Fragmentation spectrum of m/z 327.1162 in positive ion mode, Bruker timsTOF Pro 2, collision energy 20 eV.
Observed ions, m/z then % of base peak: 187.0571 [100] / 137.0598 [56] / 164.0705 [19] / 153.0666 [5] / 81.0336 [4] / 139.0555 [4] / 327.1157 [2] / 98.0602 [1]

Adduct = [M+H]+
Neutral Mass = 326.1078
Precursor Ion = C15H17F2N2O4+
Fragments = 187.0571 C9H9F2O2+; 164.0705 C9H10NO2+; 139.0555 C8H8FO+; 137.0598 C8H9O2+; 81.0336 C5H5O+
Formula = C15H16F2N2O4
Smiles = COc1ccc(CNC(=O)NCc2ccco2)c(OC(F)F)c1
